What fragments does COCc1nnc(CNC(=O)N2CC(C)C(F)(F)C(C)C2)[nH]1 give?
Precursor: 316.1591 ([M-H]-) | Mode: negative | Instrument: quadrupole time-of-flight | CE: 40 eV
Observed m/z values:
mz | norm. int.
80.0249 | 5
112.0515 | 22
125.0603 | 4
139.0621 | 18
167.0575 | 100
168.0524 | 4
171.0931 | 18
191.0993 | 8
